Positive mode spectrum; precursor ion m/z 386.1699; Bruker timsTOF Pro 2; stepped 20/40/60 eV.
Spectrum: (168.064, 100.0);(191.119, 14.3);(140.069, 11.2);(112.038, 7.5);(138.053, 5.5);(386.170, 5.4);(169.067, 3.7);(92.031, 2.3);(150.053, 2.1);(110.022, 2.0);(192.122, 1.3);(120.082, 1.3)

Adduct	[M+H]+
Formula	C18H22F3N3O3
Smiles	Cc1ccc(N2CCN(C(=O)C3COCCN3CC(F)(F)F)CC2=O)cc1
